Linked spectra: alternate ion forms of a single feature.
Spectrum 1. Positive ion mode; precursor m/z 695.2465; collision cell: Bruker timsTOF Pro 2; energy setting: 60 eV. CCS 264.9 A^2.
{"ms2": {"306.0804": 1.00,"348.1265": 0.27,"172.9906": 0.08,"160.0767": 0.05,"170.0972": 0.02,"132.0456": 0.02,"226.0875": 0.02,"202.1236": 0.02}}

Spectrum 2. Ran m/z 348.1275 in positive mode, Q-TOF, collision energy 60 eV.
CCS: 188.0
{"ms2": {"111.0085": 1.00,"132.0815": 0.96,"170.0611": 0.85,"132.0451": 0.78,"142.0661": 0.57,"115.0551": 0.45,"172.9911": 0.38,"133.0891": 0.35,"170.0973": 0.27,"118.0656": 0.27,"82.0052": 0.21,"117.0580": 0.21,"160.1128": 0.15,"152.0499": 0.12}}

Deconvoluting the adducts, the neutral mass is 347.1196 from 695.2465 as [2M+H]+; 347.1202 from 348.1275 as [M+H]+.
Question: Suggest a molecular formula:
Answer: C18H21NO4S
Question: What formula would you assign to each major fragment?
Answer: from the [2M+H]+ precursor, 348.1265 C18H22NO4S+; 306.0804 C15H16NO4S+; 172.9906 C6H5O4S+; 160.0767 C10H10NO+
Question: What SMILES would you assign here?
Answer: c1(C(C)C)ccc2c(c1)CCCN2C(=O)c1ccc(S(C)(=O)=O)o1
